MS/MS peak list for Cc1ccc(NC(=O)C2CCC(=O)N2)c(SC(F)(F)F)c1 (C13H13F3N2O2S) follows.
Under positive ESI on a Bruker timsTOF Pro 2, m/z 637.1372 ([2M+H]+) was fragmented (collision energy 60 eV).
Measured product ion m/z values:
ABUNDANT (over 30%): [84.044 [C4H6NO+]]
LESS ABUNDANT (5 to 30%): [168.028 [C8H7FNS+]	188.052	208.039	216.049	233.075]
